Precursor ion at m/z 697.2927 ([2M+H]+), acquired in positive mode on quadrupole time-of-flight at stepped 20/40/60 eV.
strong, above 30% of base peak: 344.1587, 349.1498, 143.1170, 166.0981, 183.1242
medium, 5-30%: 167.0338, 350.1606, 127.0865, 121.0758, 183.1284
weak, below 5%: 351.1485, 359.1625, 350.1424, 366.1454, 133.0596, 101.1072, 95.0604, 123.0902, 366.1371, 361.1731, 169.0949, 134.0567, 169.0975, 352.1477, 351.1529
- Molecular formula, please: C17H21FN4OS
- Product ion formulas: 349.1498 C17H22FN4OS+, 183.1242 C8H15N4O+, 143.1170 C7H15N2O+
- Write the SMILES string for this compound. Cc1[nH]ncc1CCCNC(=O)NC1CCSc2c(F)cccc21
